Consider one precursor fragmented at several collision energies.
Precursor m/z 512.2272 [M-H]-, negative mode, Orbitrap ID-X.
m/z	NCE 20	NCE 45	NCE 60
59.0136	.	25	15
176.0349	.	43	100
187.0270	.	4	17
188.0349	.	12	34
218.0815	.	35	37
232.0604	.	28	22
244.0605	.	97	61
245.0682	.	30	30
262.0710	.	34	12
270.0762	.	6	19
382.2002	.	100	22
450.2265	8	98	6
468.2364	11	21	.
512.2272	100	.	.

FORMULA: C28H35NO8
SMILES: CC(C)=CCCC1(C)Oc2cc3c(c4c2C2C(O4)C(C)(O)CCC21)CN(C(CCC(=O)O)C(=O)O)C3=O
